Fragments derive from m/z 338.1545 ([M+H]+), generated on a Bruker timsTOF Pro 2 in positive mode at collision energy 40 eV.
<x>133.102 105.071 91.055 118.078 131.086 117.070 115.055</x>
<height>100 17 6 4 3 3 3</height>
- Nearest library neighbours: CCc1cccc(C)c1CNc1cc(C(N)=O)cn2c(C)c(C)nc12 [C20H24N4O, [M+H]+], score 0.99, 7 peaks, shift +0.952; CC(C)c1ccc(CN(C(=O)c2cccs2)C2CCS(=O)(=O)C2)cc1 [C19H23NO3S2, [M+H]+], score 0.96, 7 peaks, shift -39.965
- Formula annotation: C16H23N3O3S
- What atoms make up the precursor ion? C16H24N3O3S+
- What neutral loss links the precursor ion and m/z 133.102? C6H11N3O3S
- Which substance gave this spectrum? N-[(3-ethyl-1,2,4-oxadiazol-5-yl)methyl]-N,2,3,5,6-pentamethylbenzene-1-sulfonamide
- Candidate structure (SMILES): CCc1noc(CN(C)S(=O)(=O)c2c(C)c(C)cc(C)c2C)n1
